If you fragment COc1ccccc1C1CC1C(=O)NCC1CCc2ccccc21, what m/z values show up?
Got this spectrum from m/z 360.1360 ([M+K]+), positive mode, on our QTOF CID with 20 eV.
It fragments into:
strong (>30%): 360.1377 [C21H23KNO2+] 195.0579 121.0654 [C8H9O+]
medium (5-30%): 252.0777 [C14H15KNO+]
weak (<5%): 356.1064 138.0916 [C8H12NO+]
